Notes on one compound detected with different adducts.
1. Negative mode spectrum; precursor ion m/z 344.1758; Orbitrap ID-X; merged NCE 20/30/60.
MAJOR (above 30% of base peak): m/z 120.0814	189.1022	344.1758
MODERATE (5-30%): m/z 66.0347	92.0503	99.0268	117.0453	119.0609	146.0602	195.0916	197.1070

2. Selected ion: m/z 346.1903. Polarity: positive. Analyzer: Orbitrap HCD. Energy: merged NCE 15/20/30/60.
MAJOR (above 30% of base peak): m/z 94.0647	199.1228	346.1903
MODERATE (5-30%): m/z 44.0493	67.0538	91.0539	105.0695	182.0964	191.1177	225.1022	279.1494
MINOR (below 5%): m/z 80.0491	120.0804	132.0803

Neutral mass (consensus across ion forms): 345.1831 from 344.1758 as [M-H]-, 345.1830 from 346.1903 as [M+H]+
Neutral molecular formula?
C22H23N3O
Fragment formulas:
from the [M-H]- precursor, 189.1022 C11H13N2O-, 146.0602 C9H8NO-, 120.0814 C8H10N-, 119.0609 C7H7N2-, 92.0503 C6H6N-
Structure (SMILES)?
Cc1ccc(NC(=O)N2CCn3cccc3C2c2ccccc2)cc1C
